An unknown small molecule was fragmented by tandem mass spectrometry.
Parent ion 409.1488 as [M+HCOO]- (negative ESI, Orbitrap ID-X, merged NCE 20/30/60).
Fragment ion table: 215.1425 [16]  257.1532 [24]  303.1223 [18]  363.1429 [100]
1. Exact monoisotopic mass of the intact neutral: 364.1522
2. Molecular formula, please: C19H24O7
3. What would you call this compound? Gibberellin A79
4. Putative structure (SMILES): C=C1CC23CC1CCC2C12OC(=O)C(C)(C(O)C(O)C1O)C2C3C(=O)O
